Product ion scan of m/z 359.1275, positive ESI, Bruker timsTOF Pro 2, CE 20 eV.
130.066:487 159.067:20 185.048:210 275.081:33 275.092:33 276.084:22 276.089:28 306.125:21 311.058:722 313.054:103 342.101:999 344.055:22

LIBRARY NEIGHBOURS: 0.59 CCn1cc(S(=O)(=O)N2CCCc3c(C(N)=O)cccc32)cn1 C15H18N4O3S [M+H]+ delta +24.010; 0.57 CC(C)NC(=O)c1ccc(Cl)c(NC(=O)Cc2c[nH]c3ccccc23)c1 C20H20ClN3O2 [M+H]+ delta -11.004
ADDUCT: [M+NH4]+
CANDIDATE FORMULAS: C18H16ClN3O2 (+1.7 ppm), C11H13ClFN9O (+6.2 ppm), C11H15N7O4S (+8.9 ppm); 77 CHNOPSFCl formulas within 10 ppm
FORMULA: C18H16ClN3O2
DIAGNOSTIC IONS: 130.066 = indolylmethyl (quinolinium)
RDBE: 12
SMILES: CNC(=O)c1ccc(Cl)c(NC(=O)Cc2c[nH]c3ccccc23)c1
